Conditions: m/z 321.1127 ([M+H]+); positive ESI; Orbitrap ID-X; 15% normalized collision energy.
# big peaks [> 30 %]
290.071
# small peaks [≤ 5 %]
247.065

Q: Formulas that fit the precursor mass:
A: C13H16N6O2S (-0.4 ppm), C10H20ClF3N4S (+1.5 ppm), C9H19ClF2N4O4 (-2.7 ppm), C10H14F2N6O4 (+3.0 ppm), C7H19Cl2FN8O (+3.5 ppm); 33 CHNOPSFCl formulas within 5 ppm
Q: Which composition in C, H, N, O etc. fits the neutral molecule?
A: C13H16N6O2S
Q: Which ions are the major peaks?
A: 290.071 C12H12N5O2S+
Q: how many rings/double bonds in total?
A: 9
Q: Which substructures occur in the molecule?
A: amide, imide, urea, thioether, benzene ring
Q: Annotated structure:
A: CNC(=O)NC(=O)CSc1nnc(-c2ccc(C)cc2)n1N
